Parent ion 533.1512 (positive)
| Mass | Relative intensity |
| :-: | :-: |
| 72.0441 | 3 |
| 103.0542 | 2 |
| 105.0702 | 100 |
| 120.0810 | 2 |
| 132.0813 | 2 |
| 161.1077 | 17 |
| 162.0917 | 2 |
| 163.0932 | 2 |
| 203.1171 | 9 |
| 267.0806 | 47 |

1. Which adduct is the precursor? [2M+H]+
2. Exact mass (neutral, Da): 266.0725
3. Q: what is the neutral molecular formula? C12H14N2O3S
4. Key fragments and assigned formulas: 105.0702 C8H9+
5. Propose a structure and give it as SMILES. Cc1cccc(CS(=O)(=O)Cc2noc(C)n2)c1
6. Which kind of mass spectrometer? Bruker timsTOF Pro 2
7. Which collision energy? 20/40/60 eV combined
8. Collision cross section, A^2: 216.7
